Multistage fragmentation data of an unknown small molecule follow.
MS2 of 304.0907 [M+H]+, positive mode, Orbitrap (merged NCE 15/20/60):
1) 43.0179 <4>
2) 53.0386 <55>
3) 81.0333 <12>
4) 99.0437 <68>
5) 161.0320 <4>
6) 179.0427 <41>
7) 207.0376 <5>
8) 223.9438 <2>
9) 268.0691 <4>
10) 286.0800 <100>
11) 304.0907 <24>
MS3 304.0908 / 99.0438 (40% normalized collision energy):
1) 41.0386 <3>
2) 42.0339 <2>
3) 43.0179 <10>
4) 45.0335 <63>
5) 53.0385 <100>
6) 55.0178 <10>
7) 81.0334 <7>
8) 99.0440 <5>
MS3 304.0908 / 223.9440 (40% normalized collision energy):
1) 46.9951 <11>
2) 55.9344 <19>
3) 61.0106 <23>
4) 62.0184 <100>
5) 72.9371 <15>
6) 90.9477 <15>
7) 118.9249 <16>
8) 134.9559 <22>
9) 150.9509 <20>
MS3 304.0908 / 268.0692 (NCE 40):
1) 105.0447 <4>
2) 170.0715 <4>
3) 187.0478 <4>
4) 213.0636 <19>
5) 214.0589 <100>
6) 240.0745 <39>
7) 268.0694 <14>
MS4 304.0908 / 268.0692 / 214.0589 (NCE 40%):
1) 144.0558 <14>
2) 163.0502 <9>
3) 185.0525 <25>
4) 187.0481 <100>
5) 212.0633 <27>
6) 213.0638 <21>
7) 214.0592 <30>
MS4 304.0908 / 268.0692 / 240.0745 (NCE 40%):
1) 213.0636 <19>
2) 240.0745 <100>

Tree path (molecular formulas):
C12H13F3N3O3+, minus C7H6F3N3O gives C5H7O2+
C12H13F3N3O3+, minus H4O2 gives C12H9F3N3O+, minus C3H2O gives C9H7F3N3+
C12H13F3N3O3+, minus H4O2 gives C12H9F3N3O+, minus CO gives C11H9F3N3+
FORMULA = C12H12F3N3O3
SMILES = O=C(NCC1(C(=O)O)CC1)c1nc(C)cc(C(F)(F)F)n1
